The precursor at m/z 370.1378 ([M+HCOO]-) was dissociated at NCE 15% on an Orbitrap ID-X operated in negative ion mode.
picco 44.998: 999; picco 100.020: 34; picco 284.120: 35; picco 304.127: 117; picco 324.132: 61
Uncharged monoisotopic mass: 325.1402. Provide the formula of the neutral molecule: C16H18F3N3O. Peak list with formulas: 324.132 C16H17F3N3O-, 304.127 C16H16F2N3O-, 284.120 C16H15FN3O-, 100.020 C4H3FNO-. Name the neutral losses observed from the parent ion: CH2O2 (formic acid from the adduct) to 324.132. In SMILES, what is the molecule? Cn1nccc1-c1ccc(CCNC(=O)CCC(F)(F)F)cc1. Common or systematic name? 4,4,4-trifluoro-N-{2-[4-(1-methyl-1H-pyrazol-5-yl)phenyl]ethyl}butanamide.
